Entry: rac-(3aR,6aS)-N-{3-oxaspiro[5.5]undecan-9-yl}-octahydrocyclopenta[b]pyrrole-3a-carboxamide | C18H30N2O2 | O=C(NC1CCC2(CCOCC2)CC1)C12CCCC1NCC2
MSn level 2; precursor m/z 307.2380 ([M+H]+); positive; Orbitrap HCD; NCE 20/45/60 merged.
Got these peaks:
big peaks [30-100%]: [110.0960 [C7H12N+]; 307.2382 [C18H31N2O2+]]
mid-size peaks [5-30%]: [82.0648 [C5H8N+]; 120.0804 [C8H10N+]; 138.0909 [C8H12NO+]; 156.1015]
small peaks [0-5%]: [67.0539 [C5H7+]; 69.0695 [C5H9+]; 81.0695 [C6H9+]; 93.0695 [C7H9+]; 137.1070 [C8H13N2+]; 195.1124]
